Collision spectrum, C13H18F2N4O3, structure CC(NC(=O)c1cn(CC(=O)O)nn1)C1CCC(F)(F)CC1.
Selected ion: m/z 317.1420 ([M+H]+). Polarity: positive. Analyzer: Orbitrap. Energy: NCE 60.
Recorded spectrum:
s [over 30%]: 107.0859 [C8H11+]	85.0450 [C5H6F+]	79.0544 [C6H7+]	70.0289 [C3H4NO+]. m [5 to 30%]: 91.0545	68.0132 [C3H2NO+]	67.0544 [C5H7+]	42.0340 [C2H4N+].
